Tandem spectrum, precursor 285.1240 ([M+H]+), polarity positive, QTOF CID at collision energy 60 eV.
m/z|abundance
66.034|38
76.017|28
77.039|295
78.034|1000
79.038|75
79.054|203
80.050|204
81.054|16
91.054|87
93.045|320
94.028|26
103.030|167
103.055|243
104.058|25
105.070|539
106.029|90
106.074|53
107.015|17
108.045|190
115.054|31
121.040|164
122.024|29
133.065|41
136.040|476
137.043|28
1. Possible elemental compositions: C16H16N2O3 (+2.2 ppm), C13H23ClF2S (-3.5 ppm), C10H17N6O2P (+5.9 ppm), C14H13FN6 (-6.5 ppm), C10H21ClN2O5 (+9.9 ppm); 32 CHNOPSFCl formulas within 10 ppm
2. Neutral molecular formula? C16H16N2O3
3. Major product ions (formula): 136.040 C7H6NO2+, 105.070 C8H9+, 78.034 C5H4N+
4. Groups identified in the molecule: amide, methoxy, benzene ring, pyridine
5. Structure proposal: c1ccc2c(c1)OCCC2NC(=O)c1cccnc1OC
